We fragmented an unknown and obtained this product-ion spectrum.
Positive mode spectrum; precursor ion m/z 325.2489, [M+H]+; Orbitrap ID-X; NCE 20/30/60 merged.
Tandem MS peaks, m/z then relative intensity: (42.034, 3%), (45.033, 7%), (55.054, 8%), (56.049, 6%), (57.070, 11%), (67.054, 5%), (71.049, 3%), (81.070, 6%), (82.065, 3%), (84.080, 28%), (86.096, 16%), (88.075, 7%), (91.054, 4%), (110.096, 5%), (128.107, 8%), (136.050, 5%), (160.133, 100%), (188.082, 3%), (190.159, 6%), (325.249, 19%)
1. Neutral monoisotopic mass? 324.2413
2. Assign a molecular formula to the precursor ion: C18H33N2O3+
3. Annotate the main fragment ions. 160.133 C8H18NO2+, 86.096 C5H12N+, 84.080 C5H10N+
4. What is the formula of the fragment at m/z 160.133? C8H18NO2+
5. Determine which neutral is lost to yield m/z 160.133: C10H15NO
6. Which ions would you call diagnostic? 57.070 = butyl cation
7. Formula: C18H32N2O3
8. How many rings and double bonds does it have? 4
9. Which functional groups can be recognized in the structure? methoxy, urea, morpholine
10. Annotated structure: COCC1CN(C(=O)NCC2(C3CCC3)CCC2)CC(C)(C)O1
